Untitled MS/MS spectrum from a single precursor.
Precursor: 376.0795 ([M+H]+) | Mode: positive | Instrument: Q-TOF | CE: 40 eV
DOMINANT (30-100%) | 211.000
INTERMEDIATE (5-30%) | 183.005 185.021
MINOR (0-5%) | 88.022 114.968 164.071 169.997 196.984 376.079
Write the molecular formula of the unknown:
C17H17N3O3S2
Which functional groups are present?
amide, aniline nitrogen, benzene ring, thiophene, thiazole
Elucidated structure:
CN(C)c1nc2sc(C(=O)Nc3ccc4c(c3)OCCCO4)cc2s1
